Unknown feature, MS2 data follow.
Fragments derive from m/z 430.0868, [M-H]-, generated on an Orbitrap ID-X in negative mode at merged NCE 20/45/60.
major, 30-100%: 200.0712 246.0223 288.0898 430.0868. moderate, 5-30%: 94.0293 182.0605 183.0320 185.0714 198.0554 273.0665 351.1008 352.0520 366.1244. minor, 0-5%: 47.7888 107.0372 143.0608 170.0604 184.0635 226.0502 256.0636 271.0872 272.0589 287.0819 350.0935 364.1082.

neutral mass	431.0940
precursor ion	C23H16N3O4S-
formula	C23H17N3O4S
smiles	CN1C(=O)c2cccc3c(S(=O)(=O)Nc4ccc(Oc5ccncc5)cc4)ccc1c23
